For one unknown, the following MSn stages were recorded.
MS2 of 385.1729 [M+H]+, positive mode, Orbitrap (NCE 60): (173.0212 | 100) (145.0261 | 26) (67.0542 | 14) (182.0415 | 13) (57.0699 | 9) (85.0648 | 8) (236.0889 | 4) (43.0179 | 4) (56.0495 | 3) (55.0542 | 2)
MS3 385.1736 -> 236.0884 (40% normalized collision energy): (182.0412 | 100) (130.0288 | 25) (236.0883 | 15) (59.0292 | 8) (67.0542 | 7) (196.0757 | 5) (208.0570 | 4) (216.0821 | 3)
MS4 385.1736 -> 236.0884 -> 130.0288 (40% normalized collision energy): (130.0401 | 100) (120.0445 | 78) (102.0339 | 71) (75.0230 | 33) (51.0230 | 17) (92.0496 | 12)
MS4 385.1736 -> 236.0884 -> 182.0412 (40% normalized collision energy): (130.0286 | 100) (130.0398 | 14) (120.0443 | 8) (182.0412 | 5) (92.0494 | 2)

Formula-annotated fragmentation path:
C19H24F3N2O3+ -(C6H12FNO2)-> C13H12F2NO+ -(C5H8F2)-> C8H4NO+
C19H24F3N2O3+ -(C6H12FNO2)-> C13H12F2NO+ -(C4H6)-> C9H6F2NO+
- Best-fit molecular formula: C19H23F3N2O3
- Elucidated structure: FC(F)(F)c1ccccc1C(=O)N1CCC(NC(=O)C2CCOCC2)CC1
